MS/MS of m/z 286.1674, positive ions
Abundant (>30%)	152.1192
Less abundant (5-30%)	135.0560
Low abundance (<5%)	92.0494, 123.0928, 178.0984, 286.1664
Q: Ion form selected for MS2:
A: [M+H]+
Q: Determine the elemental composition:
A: C15H19N5O
Q: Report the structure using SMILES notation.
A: Cn1ccnc1C1CCN(C(=O)NCc2ccccn2)C1
Q: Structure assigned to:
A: 3-(1-methyl-1H-imidazol-2-yl)-N-[(pyridin-2-yl)methyl]pyrrolidine-1-carboxamide
Q: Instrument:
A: Bruker timsTOF Pro 2
Q: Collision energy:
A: 20 eV
